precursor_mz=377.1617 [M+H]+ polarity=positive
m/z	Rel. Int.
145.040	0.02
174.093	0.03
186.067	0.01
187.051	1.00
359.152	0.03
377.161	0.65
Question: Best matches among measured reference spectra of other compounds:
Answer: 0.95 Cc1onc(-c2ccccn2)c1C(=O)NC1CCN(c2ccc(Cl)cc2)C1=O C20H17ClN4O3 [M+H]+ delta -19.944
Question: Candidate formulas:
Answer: C21H20N4O3 (+2.3 ppm), C21H28O2S2 (+3.6 ppm), C11H26FN4O7P (+5.6 ppm), C17H16N10O (+9.5 ppm), C18H30Cl2N2S (+10.0 ppm); 104 CHNOPSFCl formulas within 10 ppm
Question: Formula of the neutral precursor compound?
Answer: C21H20N4O3
Question: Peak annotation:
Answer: 359.152 C21H19N4O2+, 187.051 C10H7N2O2+
Question: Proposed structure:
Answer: Cc1ccc(N2CCC(NC(=O)c3c(-c4ccccn4)noc3C)C2=O)cc1
Question: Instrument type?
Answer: Bruker timsTOF Pro 2
Question: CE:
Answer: 20 eV
Question: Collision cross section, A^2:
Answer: 193.2
